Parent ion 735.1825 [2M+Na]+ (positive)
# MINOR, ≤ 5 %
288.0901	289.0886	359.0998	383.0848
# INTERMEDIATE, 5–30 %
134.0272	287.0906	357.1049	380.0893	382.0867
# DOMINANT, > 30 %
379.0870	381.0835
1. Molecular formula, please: C16H21ClN2O3S
2. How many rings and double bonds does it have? 7
3. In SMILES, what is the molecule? O=C(CN1CCCS1(=O)=O)N1CCCC1Cc1ccccc1Cl
4. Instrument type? Bruker timsTOF Pro 2
5. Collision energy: 60 eV
6. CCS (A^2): 248.2
